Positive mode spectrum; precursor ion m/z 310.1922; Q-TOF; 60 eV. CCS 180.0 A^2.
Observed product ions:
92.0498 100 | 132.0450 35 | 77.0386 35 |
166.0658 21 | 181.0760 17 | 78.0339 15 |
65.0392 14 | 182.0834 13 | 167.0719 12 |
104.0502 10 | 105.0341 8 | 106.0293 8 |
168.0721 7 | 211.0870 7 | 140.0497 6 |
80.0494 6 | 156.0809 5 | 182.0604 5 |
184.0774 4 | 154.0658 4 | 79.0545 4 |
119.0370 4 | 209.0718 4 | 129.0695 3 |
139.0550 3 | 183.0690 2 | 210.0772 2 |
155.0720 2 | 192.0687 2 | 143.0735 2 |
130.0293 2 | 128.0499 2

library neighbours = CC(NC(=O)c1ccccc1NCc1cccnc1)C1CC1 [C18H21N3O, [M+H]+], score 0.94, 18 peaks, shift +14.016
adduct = [M+H]+
formula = C19H23N3O
smiles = CN(C(=O)c1ccccc1NCc1cccnc1)C1CCCC1
